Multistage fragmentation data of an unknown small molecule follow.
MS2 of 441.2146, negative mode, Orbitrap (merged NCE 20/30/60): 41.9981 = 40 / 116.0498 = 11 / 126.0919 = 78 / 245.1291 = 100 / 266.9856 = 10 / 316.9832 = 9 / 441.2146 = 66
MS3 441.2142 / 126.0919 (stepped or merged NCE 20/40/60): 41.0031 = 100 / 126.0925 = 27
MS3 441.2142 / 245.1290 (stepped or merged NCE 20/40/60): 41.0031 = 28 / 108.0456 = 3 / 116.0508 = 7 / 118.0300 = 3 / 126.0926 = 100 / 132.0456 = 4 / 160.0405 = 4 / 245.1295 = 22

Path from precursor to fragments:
C23H29N4O5-, minus C16H17N3O4 gives C7H12NO-
C23H29N4O5-, minus C9H12N2O3 gives C14H17N2O2-
ADDUCT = [M-H]-
FORMULA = C23H30N4O5
SMILES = CCC1(CC)NC(=O)N(CC(=O)N2CC(C(=O)N3CCCCC3)Oc3ccccc32)C1=O
